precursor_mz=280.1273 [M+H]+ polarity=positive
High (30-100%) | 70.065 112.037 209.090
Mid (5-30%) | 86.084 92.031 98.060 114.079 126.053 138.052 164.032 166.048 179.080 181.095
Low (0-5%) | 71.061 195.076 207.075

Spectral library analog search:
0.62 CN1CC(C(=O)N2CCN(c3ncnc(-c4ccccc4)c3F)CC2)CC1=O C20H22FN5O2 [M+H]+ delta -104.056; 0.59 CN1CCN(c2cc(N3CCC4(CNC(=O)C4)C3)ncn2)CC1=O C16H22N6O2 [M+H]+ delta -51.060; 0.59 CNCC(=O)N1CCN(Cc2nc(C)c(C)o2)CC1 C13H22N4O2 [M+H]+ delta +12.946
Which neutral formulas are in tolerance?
C13H20ClF2NO (-0.4 ppm), C11H16F3N3O2 (+2.0 ppm), C9H21N5OS2 (+4.6 ppm); 15 CHNOPSFCl formulas within 10 ppm
Give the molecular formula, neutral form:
C11H16F3N3O2
Any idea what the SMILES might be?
CC1C(=O)NCCN1C1CCN(CC(F)(F)F)C1=O
Instrument:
Bruker timsTOF Pro 2
Which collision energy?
40 eV
CCS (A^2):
157.1
